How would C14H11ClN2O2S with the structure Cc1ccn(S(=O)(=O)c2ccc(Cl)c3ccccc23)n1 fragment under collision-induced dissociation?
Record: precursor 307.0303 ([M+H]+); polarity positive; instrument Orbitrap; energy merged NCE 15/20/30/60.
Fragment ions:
>30%: [177.010 179.026 189.021 224.977 [C10H6ClO2S+]]
5-30%: [126.046 [C10H6+] 149.015 161.015 [C10H6Cl+] 307.030 [C14H12ClN2O2S+]]
<5%: [143.049 144.057]
